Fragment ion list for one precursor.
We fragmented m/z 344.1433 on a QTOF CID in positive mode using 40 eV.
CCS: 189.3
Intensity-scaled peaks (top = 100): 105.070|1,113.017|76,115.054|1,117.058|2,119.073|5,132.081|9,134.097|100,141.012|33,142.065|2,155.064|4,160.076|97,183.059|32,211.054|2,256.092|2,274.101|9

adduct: [M+H]+
neutral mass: 343.1354
precursor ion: C18H22N3O2S+
fragments: 183.059 C8H11N2OS+; 160.076 C10H10NO+; 141.012 C5H5N2OS+; 134.097 C9H12N+; 113.017 C4H5N2S+
formula: C18H21N3O2S
rdbe: 10
groups: amide, benzene ring, thiazole
smiles: Cc1cccc2c1CCN2C(=O)Cc1csc(NC(=O)C(C)C)n1
